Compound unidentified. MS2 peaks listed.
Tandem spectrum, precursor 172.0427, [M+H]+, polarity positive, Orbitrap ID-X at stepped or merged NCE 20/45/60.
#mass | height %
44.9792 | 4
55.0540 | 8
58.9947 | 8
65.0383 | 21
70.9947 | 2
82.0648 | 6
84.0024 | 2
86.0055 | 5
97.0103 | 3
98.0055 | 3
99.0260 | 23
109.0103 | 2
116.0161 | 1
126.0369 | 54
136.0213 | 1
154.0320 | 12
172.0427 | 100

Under [M+H]+, neutral M equals 172.0427 - 1.0073 = 171.0354 Da.
Against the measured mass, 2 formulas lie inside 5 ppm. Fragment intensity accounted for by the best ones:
C7H9NO2S +0.1 ppm, 100%
C5H3F2N5 -1.3 ppm, 14%
Since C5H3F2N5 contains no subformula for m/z 126.0369, and C7H9NO2S yields C6H8NS+, the latter is preferred.
Best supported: C7H9NO2S, mass error +0.1 ppm, RDBE 4.
Identify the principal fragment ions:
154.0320 C7H8NOS+, loss of water (H2O)
126.0369 C6H8NS+, loss of formic acid (or H2O + CO) (CH2O2)
86.0055 C3H4NS+, loss of C4H6O2
What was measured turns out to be CC(C)c1scnc1C(=O)O, i.e. C7H9NO2S.
